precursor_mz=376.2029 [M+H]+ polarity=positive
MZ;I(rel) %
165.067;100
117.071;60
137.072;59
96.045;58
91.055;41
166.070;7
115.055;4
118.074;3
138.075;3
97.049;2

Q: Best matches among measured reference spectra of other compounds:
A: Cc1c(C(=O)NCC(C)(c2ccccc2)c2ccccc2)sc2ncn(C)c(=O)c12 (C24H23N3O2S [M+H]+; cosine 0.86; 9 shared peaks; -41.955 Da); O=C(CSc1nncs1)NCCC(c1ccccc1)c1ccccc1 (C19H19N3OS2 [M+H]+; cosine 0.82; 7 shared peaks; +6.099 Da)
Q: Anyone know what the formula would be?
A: C23H25N3O2
Q: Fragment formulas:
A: 165.067 C8H9N2O2+; 137.072 C7H9N2O+; 117.071 C9H9+; 115.055 C9H7+; 91.055 C7H7+
Q: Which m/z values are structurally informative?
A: 91.055 = benzyl/tropylium
Q: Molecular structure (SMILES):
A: Cc1nc(C)c(CC(=O)NC(CCc2ccccc2)c2ccccc2)c(=O)[nH]1
Q: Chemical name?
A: 2-(2,4-dimethyl-6-oxo-1,6-dihydropyrimidin-5-yl)-N-(1,3-diphenylpropyl)acetamide
Q: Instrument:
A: Bruker timsTOF Pro 2
Q: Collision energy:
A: 40 eV
Q: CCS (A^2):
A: 192.7
